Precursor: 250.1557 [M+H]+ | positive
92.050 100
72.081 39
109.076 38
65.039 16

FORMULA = C13H19N3O2
FRAGMENTS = 109.076 C6H9N2+, 92.050 C6H6N+, 72.081 C4H10N+, 65.039 C5H5+
DIAGNOSTIC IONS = 72.081 = valine immonium
RDBE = 6
GROUPS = amide; pyridine
SMILES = CC(=O)NC(C(=O)Nc1cccc(C)n1)C(C)C
NAME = 2-acetamido-3-methyl-N-(6-methylpyridin-2-yl)butanamide
INSTRUMENT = Bruker timsTOF Pro 2
COLLISION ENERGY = 60 eV
CCS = 157.7
